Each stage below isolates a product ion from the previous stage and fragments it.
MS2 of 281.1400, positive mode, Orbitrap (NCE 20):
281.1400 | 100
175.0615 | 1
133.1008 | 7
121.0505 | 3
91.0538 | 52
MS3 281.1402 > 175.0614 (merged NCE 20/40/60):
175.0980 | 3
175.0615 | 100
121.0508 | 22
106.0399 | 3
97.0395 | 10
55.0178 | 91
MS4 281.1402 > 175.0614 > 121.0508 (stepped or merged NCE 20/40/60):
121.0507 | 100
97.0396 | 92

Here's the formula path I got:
C16H17N4O+ -(C8H10)-> C8H7N4O+ -(C3H2O)-> C5H5N4+
{"adduct": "[M+H]+", "formula": "C16H16N4O", "smiles": "CCC(Cc1ccccc1)c1nc(-c2ncccn2)no1"}
